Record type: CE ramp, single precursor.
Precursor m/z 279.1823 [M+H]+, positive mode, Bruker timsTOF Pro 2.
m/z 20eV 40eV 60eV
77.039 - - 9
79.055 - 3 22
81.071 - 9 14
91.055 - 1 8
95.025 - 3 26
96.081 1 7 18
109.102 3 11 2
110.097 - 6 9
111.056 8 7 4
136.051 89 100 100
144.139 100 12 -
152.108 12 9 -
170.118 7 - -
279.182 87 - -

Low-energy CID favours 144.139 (C8H18NO+), whereas high-energy CID favours 136.051 (C6H6N3O+).
FRAGMENTS: 152.108 C9H14NO+, 144.139 C8H18NO+, 136.051 C6H6N3O+, 109.102 C8H13+, 96.081 C6H10N+, 81.071 C6H9+, 79.055 C6H7+
FORMULA: C14H22N4O2
SMILES: Cc1nccc(NC(=O)N2CCCC(CCO)CC2)n1
